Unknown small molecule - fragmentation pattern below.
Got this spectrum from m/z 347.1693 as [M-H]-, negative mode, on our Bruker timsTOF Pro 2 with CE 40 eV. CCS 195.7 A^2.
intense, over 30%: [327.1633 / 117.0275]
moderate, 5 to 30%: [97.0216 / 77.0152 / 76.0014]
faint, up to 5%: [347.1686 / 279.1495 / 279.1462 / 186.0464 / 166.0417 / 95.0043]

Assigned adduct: [M-H]-. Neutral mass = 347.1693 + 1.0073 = 348.1766 Da.
Formula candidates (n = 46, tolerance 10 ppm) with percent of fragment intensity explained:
C18H22F2N4O +1.2 ppm, 100%
C15H23F3N4O2 -2.1 ppm, 99%
C8H20F4N10O +2.3 ppm, 99%
C11H19F3N10 +5.6 ppm, 99%
best_formula=C18H22F2N4O ppm_error=+1.2 rdbe=9
Diagnostic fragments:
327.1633 C18H20FN4O-, loss of hydrogen fluoride (FH)
117.0275 C4H3F2N2-, loss of C14H18N2O
Annotation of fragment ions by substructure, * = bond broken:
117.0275 *c1cc(C(F)F)[nH]n1
The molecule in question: 5-(difluoromethyl)-N-{1-[(2-methylphenyl)methyl]piperidin-4-yl}-1H-pyrazole-3-carboxamide (C18H22F2N4O), SMILES Cc1ccccc1CN1CCC(NC(=O)c2cc(C(F)F)[nH]n2)CC1.
